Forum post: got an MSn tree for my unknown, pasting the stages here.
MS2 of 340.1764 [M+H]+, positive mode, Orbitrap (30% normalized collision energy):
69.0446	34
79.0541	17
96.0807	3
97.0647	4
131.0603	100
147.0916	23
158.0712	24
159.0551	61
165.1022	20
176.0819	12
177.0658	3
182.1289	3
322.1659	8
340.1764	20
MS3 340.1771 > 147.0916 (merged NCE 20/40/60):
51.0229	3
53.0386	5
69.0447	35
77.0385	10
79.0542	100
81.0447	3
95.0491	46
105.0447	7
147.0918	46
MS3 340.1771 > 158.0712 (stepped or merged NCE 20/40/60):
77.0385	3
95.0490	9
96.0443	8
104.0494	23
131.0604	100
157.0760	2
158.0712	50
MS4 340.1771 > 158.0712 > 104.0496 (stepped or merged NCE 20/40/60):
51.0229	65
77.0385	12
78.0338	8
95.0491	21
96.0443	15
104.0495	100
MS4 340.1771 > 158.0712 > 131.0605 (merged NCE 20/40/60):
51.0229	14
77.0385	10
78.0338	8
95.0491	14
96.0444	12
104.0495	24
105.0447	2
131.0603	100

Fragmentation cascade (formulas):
C18H22N5O2+ -(C9H11N3O2)-> C9H11N2+
C18H22N5O2+ -(C9H14N2O2)-> C9H8N3+ -(C2H2N2)-> C7H6N+
C18H22N5O2+ -(C9H14N2O2)-> C9H8N3+ -(CHN)-> C8H7N2+
{"formula": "C18H21N5O2", "smiles": "O=C(Cc1c[nH]c2cccnc12)NC1CC(Cn2cccn2)CC1O"}
